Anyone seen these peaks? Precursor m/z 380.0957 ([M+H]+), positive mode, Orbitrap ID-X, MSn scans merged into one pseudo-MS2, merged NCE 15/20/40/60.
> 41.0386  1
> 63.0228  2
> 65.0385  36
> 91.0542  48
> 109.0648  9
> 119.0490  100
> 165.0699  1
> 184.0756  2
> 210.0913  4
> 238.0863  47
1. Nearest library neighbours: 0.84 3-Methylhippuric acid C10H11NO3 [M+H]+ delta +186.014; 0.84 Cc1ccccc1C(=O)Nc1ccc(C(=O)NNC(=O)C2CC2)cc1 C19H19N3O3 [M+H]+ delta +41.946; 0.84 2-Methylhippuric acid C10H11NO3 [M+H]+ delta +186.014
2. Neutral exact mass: 379.0878
3. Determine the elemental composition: C21H17NO4S
4. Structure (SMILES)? c1ccc(C(=O)OCC(=O)c2cccs2)cc1NC(=O)c1ccc(C)cc1
